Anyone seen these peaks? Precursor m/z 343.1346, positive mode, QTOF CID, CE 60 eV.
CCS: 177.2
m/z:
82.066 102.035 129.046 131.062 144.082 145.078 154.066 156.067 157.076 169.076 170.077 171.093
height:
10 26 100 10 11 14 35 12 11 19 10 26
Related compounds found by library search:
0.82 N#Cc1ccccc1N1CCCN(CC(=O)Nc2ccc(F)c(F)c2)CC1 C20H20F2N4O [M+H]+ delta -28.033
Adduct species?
[M+H]+
Top-ranked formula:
C16H18N6OS
Major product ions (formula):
171.093 C11H11N2+; 169.076 C11H9N2+; 154.066 C11H8N+; 129.046 C8H5N2+; 102.035 C7H4N+
Output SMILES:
N#Cc1ccccc1N1CCCN(CC(=O)Nc2nncs2)CC1
